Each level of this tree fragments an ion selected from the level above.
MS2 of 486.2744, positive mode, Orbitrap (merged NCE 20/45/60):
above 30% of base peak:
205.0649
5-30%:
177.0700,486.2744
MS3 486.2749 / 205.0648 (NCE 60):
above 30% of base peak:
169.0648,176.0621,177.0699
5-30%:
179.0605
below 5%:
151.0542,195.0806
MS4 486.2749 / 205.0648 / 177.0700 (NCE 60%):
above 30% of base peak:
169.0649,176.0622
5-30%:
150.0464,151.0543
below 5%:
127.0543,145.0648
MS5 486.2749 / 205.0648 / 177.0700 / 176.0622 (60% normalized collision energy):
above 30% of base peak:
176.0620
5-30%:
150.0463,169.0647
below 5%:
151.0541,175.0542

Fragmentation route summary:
C30H36N3O3+, minus C15H27N3O2 gives C15H9O+, minus CO gives C14H9+, minus H gives C14H8+
Question: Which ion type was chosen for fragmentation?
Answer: [M+H]+
Question: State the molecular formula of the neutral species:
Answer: C30H35N3O3
Question: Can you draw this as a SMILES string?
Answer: O=C(c1c2ccccc2cc2ccccc12)N1CCC(N2CCCC(C(=O)N3CCOCC3)C2)CC1
